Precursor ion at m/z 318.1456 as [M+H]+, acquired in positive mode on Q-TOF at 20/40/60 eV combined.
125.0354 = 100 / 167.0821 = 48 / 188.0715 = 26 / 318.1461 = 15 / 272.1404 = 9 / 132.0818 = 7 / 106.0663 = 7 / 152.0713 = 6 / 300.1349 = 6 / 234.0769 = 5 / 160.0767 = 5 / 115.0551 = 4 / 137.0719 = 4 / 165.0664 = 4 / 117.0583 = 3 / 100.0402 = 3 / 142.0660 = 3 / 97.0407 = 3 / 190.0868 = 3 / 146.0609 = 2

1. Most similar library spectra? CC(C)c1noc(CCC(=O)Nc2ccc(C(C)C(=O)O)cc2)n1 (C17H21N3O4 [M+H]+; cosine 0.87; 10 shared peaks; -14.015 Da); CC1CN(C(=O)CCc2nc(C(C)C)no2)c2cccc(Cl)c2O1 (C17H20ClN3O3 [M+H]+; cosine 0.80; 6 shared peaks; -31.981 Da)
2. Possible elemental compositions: C16H25ClFNS (+0.9 ppm), C16H19N3O4 (+2.4 ppm), C9H24FN5O2S2 (+8.8 ppm), C13H20F5NO2 (-9.8 ppm); 41 CHNOPSFCl formulas within 10 ppm
3. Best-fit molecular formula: C16H19N3O4
4. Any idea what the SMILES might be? C(C(=O)O)c1cccc(NC(=O)CCc2nc(C(C)C)no2)c1
5. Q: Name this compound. 2-(3-{3-[3-(propan-2-yl)-1,2,4-oxadiazol-5-yl]propanamido}phenyl)acetic acid
